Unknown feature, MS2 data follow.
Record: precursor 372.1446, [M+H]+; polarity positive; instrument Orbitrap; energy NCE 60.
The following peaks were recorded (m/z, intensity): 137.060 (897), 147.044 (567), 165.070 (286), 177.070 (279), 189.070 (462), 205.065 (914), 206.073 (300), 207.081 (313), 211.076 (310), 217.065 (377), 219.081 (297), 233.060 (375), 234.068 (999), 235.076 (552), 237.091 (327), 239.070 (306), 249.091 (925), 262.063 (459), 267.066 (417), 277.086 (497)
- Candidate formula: C20H21NO6
- Inferred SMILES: COc1cc2c(cc1O)C1(Cc3ccc4c(c3C1O)OCO4)[N+](C)([O-])CC2
- Which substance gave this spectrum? Fumaritine N-oxide
- What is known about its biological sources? Fumaria vaillantii, Fumaria sepium, Fumaria officinalis, Fumaria indica
